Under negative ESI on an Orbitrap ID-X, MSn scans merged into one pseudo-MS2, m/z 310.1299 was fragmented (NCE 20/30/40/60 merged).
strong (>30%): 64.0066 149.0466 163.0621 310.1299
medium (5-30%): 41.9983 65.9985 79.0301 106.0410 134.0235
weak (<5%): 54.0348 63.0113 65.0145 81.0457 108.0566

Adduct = [M-H]-
Formula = C16H17N5O2
Groups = amide, benzene ring, pyrazole, pyrimidine
Smiles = Cc1ccc(NC(=O)Cn2cnc3c(cnn3C)c2=O)cc1C
